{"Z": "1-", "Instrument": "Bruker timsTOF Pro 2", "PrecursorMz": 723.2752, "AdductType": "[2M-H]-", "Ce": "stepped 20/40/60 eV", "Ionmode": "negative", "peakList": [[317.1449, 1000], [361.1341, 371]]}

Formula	C17H22N4O3S
Fragments	361.1341 C17H21N4O3S-, 317.1449 C16H21N4OS-
Smiles	c1c(C(C)(C)C)n[nH]c1C(=O)N1CCC(c2ncc(C(=O)O)s2)CC1
Name	2-[1-(3-tert-butyl-1H-pyrazole-5-carbonyl)piperidin-4-yl]-1,3-thiazole-5-carboxylic acid
